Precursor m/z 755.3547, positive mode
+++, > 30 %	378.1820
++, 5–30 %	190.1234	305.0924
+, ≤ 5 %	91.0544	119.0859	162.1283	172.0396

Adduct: [2M+H]+
Formula: C22H23N3O3
Fragments: 378.1820 C22H24N3O3+, 305.0924 C18H13N2O3+, 190.1234 C12H16NO+
Smiles: CCN(CC)C(=O)c1ccc(CNC(=O)c2ccc(-c3cnco3)cc2)cc1
Name: N-{[4-(diethylcarbamoyl)phenyl]methyl}-4-(1,3-oxazol-5-yl)benzamide
Instrument: Bruker timsTOF Pro 2
Collision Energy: 20/40/60 eV combined
Ccs: 276.5
